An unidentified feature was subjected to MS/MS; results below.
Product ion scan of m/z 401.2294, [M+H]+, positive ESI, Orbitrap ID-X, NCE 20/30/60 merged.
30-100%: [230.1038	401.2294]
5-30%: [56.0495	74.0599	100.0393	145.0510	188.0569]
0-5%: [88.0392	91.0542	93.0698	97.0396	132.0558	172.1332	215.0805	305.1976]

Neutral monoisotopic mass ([M+H]+): 401.2294 - 1.0073 = 400.2221 Da
For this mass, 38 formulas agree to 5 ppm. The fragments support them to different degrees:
C20H28N6O3 -0.4 ppm, 100%
C20H36N2O2S2 +0.8 ppm, 93%
C12H30ClFN10O2 -1.1 ppm, 89%
C16H32F3N4O2P +1.6 ppm, 92%
Since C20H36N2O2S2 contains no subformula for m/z 145.0510, and C20H28N6O3 yields C7H5N4+, the latter is preferred.
C20H28N6O3 (-0.4 ppm, RDBE 10) gives the best fit to the product ions.
Annotated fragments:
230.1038 C11H12N5O+, loss of C9H17NO2
188.0569 C8H6N5O+, loss of C12H23NO2
172.1332 C9H18NO2+, loss of C11H11N5O
145.0510 C7H5N4+, loss of C13H24N2O3
100.0393 C4H6NO2+, loss of C16H23N5O
97.0396 C4H5N2O+, loss of C16H24N4O2
74.0599 C3H8NO+, loss of C17H21N5O2
56.0495 C3H6N+, loss of C17H23N5O3
Fragments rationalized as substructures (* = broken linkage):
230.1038 *C(=O)Nc1cc(C(C)C)nn1-c1ncccn1
188.0569 *C(=O)Nc1cc(*)nn1-c1ncccn1
172.1332 *N1CCOC2(CCOCC2)CC1
145.0510 *c1cc(*)n(-c2ncccn2)n1
The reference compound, CC(C)c1cc(NC(=O)N2CCOC3(CCOCC3)CC2)n(-c2ncccn2)n1, has the formula C20H28N6O3.
